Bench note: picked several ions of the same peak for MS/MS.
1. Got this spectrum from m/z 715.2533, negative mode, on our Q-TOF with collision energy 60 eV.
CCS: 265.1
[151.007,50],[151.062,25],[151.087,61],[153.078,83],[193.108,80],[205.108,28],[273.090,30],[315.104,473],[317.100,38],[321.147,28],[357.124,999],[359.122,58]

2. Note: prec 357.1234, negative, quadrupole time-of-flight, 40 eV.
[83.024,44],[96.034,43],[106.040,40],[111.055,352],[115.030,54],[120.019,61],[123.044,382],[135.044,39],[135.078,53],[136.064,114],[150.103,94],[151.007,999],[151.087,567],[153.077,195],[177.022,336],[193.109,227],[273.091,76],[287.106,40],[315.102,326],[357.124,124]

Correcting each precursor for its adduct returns 358.1303 from 715.2533 as [2M-H]-, 358.1307 from 357.1234 as [M-H]-.
{"formula": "C17H19ClN6O", "fragments": "from the [2M-H]- precursor, 357.124 C17H18ClN6O-; 193.108 C9H13N4O-; 153.078 C6H9N4O-; 151.007 C7H4ClN2-", "smiles": "CN(Cc1cc(=O)[nH]c(N)n1)C1CCN(c2cc(Cl)ccc2C#N)C1", "name": "2-(3-{[(2-amino-6-oxo-1,6-dihydropyrimidin-4-yl)methyl](methyl)amino}pyrrolidin-1-yl)-4-chlorobenzonitrile"}
